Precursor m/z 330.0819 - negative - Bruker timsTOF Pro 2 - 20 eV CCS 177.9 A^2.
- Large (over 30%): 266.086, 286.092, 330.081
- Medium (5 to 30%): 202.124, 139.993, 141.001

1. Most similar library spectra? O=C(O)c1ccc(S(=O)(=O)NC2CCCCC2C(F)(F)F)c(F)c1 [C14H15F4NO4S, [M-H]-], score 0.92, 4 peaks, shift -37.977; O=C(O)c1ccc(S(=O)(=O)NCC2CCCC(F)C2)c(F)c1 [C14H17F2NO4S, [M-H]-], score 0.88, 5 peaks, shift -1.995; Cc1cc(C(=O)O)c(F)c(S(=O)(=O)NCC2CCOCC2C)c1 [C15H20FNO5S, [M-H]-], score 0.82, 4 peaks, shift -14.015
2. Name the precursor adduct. [M-H]-
3. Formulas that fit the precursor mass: C14H18FNO5S (+0.6 ppm), C12H18ClN5O2S (+6.7 ppm), C14H19ClFN3OS (-8.9 ppm); 63 CHNOPSFCl formulas within 10 ppm
4. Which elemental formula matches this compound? C14H18FNO5S
5. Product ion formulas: 286.092 C13H17FNO3S-; 266.086 C13H16NO3S-; 139.993 C6H4O2S-
6. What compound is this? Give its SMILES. CC1COCCC1CNS(=O)(=O)c1ccc(C(=O)O)cc1F
